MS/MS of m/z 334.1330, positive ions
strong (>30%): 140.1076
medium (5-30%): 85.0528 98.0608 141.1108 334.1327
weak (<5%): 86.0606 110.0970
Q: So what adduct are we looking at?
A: [M+H]+
Q: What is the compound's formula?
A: C17H20ClN3O2
Q: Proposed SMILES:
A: Clc1cccc(-c2noc(CCN3CCOCC3C3CC3)n2)c1
Q: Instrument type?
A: Bruker timsTOF Pro 2
Q: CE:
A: stepped 20/40/60 eV
Q: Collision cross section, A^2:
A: 178.9
